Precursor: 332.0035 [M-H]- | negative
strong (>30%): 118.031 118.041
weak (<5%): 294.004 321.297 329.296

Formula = C14H12BrN3O2
Precursor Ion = C14H11BrN3O2-
Smiles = C#CCOc1ccc(N(C)C(=O)c2[nH]ncc2Br)cc1
Instrument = Bruker timsTOF Pro 2
Collision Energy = 60 eV
Ccs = 186.8
